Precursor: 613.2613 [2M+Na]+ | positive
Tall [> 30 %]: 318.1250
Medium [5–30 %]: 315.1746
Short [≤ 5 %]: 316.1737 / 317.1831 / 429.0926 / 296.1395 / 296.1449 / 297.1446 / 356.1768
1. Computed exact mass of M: 295.1354
2. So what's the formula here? C14H21N3O2S
3. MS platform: Bruker timsTOF Pro 2
4. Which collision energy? 20 eV
5. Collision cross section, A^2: 229.7
